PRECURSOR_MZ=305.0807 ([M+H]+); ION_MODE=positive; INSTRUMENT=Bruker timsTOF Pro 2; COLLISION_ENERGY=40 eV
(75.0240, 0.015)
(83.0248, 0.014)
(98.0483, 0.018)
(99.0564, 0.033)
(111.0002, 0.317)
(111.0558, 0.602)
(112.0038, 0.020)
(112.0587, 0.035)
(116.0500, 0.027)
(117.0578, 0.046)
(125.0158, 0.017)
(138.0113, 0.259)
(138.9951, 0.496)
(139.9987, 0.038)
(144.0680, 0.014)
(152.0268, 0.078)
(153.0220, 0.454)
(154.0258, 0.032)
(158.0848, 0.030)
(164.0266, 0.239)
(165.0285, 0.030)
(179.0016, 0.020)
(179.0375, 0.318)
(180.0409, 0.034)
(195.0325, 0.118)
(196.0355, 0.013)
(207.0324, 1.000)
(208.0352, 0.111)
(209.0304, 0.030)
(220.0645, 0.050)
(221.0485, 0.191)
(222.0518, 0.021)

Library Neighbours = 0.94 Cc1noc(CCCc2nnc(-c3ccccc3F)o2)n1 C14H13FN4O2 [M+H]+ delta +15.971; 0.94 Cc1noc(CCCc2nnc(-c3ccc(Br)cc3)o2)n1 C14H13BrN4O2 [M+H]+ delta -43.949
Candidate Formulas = C11H14ClFN4O3 (-1.4 ppm), C7H12F4N6OS (+1.6 ppm), C14H13ClN4O2 (+2.4 ppm), C14H12F4O3 (+3.8 ppm); 70 CHNOPSFCl formulas within 10 ppm
Formula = C14H13ClN4O2
Name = 2-(3-chlorophenyl)-5-[3-(3-methyl-1,2,4-oxadiazol-5-yl)propyl]-1,3,4-oxadiazole
Smiles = o1c(CCCc2nc(C)no2)nnc1-c1cccc(Cl)c1
